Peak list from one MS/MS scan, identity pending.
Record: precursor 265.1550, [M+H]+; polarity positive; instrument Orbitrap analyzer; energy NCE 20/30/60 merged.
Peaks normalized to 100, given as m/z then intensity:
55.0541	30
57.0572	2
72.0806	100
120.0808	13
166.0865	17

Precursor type [M+H]+; M(neutral) = 265.1550 - 1.0073 = 264.1477 Da.
Exam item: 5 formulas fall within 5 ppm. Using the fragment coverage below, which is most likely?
C14H20N2O3 +1.3 ppm, 100%
C7H20N8OS -1.3 ppm, 92%
C12H22F2N2S +2.1 ppm, 82%
C11H21FN2O4 -3.1 ppm, 82%
C9H21ClN6O +4.5 ppm, 92%
C14H20N2O3 explains m/z 120.0808 as C8H10N+, a fragment for which C7H20N8OS has no subformula.
Highest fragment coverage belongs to C14H20N2O3, which deviates by +1.3 ppm and has RDBE 6.
Observed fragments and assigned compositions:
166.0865 C9H12NO2+, loss of C5H9NO
120.0808 C8H10N+, loss of C6H11NO3; phenylalanine immonium
72.0806 C4H10N+, loss of C10H11NO3; valine immonium
55.0541 C4H7+, loss of C10H14N2O3
Fragment-to-structure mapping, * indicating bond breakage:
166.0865 *NC(Cc1ccccc1)C(=O)O
120.0808 *NC(*)Cc1ccccc1
72.0806 *C(N)C(C)C
55.0541 *C(*)C(C)C
The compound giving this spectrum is H-val-phe-oh, C14H20N2O3, SMILES CC(C)C(N)C(=O)NC(Cc1ccccc1)C(=O)O.
